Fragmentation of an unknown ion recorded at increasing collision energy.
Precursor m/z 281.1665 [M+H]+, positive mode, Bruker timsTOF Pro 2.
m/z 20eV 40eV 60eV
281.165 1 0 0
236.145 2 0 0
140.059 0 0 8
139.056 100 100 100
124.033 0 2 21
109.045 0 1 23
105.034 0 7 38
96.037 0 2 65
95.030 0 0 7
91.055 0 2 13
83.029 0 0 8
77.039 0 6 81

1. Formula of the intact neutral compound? C15H21FN2O2
2. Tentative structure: COc1ccc(CNC2(C(N)=O)CCCCC2)cc1F
3. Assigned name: 1-{[(3-fluoro-4-methoxyphenyl)methyl]amino}cyclohexane-1-carboxamide
